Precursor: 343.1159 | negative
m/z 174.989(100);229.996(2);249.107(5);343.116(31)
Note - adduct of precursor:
[M-H]-
Which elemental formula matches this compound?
C15H24N2O3S2
What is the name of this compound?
N-{[5-(ethanesulfonyl)thiophen-2-yl]methyl}-2-methylazepane-1-carboxamide
Please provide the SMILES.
CCS(=O)(=O)c1ccc(CNC(=O)N2CCCCCC2C)s1
Instrument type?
Bruker timsTOF Pro 2
Collision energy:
20 eV
CCS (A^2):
183.5
